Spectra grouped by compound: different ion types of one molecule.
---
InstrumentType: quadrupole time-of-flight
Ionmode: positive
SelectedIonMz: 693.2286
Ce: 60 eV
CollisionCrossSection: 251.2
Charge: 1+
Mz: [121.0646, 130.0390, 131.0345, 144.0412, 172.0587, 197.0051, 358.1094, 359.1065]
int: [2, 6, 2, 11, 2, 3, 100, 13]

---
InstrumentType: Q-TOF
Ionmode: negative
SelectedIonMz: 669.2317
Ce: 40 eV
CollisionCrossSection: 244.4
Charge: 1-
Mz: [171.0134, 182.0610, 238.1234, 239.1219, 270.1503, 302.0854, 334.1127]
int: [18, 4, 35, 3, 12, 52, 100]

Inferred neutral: 335.1197 from 693.2286 as [2M+Na]+; 335.1195 from 669.2317 as [2M-H]-
formula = C17H21NO4S
fragments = from the [2M+Na]+ precursor, 358.1094 C17H21NNaO4S+, 144.0412 C7H7NNaO+, 130.0390 C7H7NaO+
smiles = c1(N(CC(C)C)S(=O)(=O)c2ccccc2OC)cccc(O)c1
